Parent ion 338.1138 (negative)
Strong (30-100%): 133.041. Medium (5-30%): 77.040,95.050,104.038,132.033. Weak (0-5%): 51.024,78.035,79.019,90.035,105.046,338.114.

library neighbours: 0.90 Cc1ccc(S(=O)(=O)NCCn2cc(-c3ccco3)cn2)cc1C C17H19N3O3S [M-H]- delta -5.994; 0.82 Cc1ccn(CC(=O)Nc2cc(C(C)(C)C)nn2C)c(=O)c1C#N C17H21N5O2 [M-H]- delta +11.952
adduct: [M-H]-
formula: C18H17N3O4
smiles: COC(=O)c1ccc(C(=O)NCCn2cc(-c3ccco3)cn2)cc1
instrument: Orbitrap ID-X, MSn scans merged into one pseudo-MS2
collision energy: merged NCE 20/30/40/60
